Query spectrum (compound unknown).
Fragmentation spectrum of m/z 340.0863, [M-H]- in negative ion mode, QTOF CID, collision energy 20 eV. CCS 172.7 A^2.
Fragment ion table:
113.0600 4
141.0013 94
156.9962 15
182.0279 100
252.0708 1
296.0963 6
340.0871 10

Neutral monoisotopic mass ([M-H]-): 340.0863 + 1.0073 = 341.0936 Da
Accurate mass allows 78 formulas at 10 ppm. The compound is C15H19NO6S (+0.8 ppm, 7 rings plus double bonds).
Assign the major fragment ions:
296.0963 C14H18NO4S-, loss of carbon dioxide (CO2)
182.0279 C8H8NO2S-, loss of C7H10O4
156.9962 C6H5O3S-, loss of C9H13NO3
141.0013 C6H5O2S-, loss of C9H13NO4
113.0600 C6H9O2-, loss of C9H9NO4S
The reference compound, S(=O)(=O)(c1ccccc1C(=O)O)N1CCOC2(CCOCC2)C1, has the formula C15H19NO6S.
